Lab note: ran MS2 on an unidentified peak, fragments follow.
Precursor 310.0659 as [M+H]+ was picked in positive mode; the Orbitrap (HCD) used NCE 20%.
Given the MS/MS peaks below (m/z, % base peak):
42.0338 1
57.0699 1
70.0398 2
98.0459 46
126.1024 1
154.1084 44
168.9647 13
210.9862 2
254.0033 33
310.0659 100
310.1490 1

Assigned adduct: [M+H]+. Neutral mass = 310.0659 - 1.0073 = 309.0586 Da.
Elemental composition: C12H16BrN5, -0.9 ppm, RDBE 7.
Formulas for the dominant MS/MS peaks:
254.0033 C8H9BrN5+, loss of butene (C4H8)
168.9647 C7H6Br+, loss of C5H11N5
154.1084 C6H12N5+, loss of C6H5Br
98.0459 C2H4N5+, loss of C10H13Br
Observed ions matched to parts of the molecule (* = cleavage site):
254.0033 *n1nnc(NCc2ccc(Br)cc2)n1
168.9647 *Cc1ccc(Br)cc1
154.1084 *CNc1nnn(CCCC)n1
This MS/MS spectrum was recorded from CCCCn1nnc(NCc2ccc(Br)cc2)n1, which has the formula C12H16BrN5.
